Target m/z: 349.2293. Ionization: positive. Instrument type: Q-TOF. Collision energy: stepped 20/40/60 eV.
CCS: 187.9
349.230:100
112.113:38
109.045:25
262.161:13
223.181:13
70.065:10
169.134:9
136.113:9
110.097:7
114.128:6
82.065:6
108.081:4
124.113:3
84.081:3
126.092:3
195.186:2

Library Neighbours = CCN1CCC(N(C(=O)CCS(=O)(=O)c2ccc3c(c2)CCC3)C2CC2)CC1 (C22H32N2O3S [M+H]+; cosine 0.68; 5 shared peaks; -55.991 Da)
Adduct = [M+H]+
Candidate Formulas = C20H29FN2O2 (+2.1 ppm), C19H34ClFO2 (-3.2 ppm), C20H32N2OS (-4.3 ppm), C15H27F3N6 (-8.3 ppm), C18H28F4N2 (+9.1 ppm); 23 CHNOPSFCl formulas within 10 ppm
Formula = C20H29FN2O2
Diagnostic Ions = 109.045 = fluorobenzyl, 84.081 = tetrahydropyridinium (piperidine type)
Smiles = C1CCC(N2CCC(OCc3ccccc3F)CC2)C(=O)N1C(C)C
